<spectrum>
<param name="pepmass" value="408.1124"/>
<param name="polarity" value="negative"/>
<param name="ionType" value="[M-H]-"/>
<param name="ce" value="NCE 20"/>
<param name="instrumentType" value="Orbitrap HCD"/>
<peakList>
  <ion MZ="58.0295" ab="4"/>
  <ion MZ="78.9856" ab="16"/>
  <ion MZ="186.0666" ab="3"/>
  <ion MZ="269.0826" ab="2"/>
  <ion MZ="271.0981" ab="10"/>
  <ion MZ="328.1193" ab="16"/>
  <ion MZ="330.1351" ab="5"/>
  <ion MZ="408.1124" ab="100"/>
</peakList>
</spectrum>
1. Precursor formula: C20H18N5O3S-
2. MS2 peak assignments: 330.1351 C19H16N5O-, 328.1193 C19H14N5O-, 271.0981 C17H11N4-, 78.9856 CH3O2S-, 58.0295 C2H4NO-
3. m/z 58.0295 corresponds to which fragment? C2H4NO-
4. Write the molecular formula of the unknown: C20H19N5O3S
5. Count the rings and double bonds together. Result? 14
6. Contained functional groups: amide, aniline nitrogen, sulfonamide, benzene ring
7. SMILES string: c1cnc2c(C3CC(c4ccccc4NS(C)(=O)=O)=NN3C(C)=O)cccc2n1
